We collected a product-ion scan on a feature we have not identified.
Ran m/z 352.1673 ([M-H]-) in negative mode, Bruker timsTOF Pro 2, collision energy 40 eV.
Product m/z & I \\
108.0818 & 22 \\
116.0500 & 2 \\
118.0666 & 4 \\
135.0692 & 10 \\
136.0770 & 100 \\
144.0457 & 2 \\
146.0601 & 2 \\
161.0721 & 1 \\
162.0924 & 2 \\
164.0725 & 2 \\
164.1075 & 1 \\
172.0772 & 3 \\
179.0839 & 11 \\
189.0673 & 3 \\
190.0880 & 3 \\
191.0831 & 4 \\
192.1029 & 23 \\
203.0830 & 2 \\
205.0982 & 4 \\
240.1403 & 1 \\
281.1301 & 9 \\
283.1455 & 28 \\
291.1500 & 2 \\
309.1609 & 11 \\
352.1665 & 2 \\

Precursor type [M-H]-; M(neutral) = 352.1673 + 1.0073 = 353.1746 Da.
Even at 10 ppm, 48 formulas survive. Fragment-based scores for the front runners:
C13H23N9OS -0.1 ppm, 99%
C20H23N3O3 +1.8 ppm, 98%
C15H24ClN7O +4.2 ppm, 99%
C13H20FN9O2 +6.2 ppm, 100%
Result: C20H23N3O3 (+1.8 ppm, RDBE 11). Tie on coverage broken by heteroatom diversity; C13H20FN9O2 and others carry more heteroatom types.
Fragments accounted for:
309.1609 C19H21N2O2-, loss of isocyanic acid (CHNO)
283.1455 C17H19N2O2-, loss of C3H3NO
192.1029 C11H14NO2-, loss of C9H8N2O
179.0839 C9H11N2O2-, loss of C11H11NO
136.0770 C8H10NO-, loss of C12H12N2O2
135.0692 C8H9NO-, loss of C12H13N2O2
108.0818 C7H10N-, loss of C13H12N2O3
Substructure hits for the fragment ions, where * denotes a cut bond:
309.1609 *CCN(C(=O)c1cc(O)nc(C(C)C)c1)C(*)c1ccccc1C
283.1455 *C(c1ccccc1C)N(*)C(=O)c1cc(O)nc(C(C)C)c1
179.0839 *N(*)C(=O)c1cc(O)nc(C(C)C)c1
136.0770 *c1cc(O)nc(C(C)C)c1
Identity: 4-[2-hydroxy-6-(propan-2-yl)pyridine-4-carbonyl]-3-(2-methylphenyl)piperazin-2-one, C20H23N3O3, structure Cc1ccccc1C1C(=O)NCCN1C(=O)c1cc(O)nc(C(C)C)c1.
